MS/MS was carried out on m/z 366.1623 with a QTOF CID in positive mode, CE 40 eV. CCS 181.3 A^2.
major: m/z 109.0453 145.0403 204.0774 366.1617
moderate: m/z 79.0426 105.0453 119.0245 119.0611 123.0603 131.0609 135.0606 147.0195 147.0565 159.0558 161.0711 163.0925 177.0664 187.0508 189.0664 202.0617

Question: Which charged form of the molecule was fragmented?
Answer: [M+H]+
Question: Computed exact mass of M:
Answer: 365.1540
Question: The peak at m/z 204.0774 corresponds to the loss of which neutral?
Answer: C11H11F
Question: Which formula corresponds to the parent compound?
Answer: C21H20FN3O2
Question: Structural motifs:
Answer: amide, benzene ring, pyridine, aryl fluoride
Question: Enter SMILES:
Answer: Cc1onc(-c2cccnc2)c1C(=O)NCC1(Cc2ccc(F)cc2)CC1
